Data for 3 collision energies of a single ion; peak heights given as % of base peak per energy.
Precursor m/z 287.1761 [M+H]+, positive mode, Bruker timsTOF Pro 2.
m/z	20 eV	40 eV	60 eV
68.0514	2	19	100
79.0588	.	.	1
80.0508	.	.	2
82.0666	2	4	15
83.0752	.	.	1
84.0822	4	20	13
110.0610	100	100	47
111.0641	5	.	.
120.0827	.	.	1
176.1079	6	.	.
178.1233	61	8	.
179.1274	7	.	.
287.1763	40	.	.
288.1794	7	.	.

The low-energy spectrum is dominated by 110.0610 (C6H8NO+), the high-energy spectrum by 68.0514 (C4H6N+).
Question: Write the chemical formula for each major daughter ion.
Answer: 178.1233 C11H16NO+, 110.0610 C6H8NO+, 84.0822 C5H10N+, 82.0666 C5H8N+, 68.0514 C4H6N+
Question: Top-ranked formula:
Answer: C17H22N2O2
Question: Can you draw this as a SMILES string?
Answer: c1(C)onc(C)c1CN1CCC(Oc2ccccc2)CC1
